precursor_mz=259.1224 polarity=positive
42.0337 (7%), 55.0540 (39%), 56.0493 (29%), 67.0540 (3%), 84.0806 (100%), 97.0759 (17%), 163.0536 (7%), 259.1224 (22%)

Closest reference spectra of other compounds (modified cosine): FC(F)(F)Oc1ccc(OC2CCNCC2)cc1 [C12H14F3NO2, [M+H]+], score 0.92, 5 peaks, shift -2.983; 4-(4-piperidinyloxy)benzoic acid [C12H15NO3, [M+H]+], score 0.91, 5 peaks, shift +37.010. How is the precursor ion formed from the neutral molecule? [M+H]+. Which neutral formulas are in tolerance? C10H18N4O2S (+0.3 ppm), C10H15F5N2 (-1.6 ppm), C8H20FN2O4P (+2.5 ppm), C7H16F2N4O4 (+4.5 ppm); 8 CHNOPSFCl formulas within 5 ppm. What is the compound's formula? C10H18N4O2S. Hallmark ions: 84.0806 = tetrahydropyridinium (piperidine type). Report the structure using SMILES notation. C1(NS(=O)(=O)c2cnn(C)c2C)CCNCC1. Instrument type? Orbitrap ID-X. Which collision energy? merged NCE 20/30/60.
